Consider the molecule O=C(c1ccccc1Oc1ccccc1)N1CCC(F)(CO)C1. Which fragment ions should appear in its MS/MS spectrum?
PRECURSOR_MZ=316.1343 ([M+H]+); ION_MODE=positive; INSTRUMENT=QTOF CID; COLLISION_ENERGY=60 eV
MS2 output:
m/z (Th)	Abundance %
77.0393	12
115.0549	52
121.0291	8
139.0546	3
141.0706	59
168.0577	15
169.0646	8
197.0606	100
CCS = 174.3
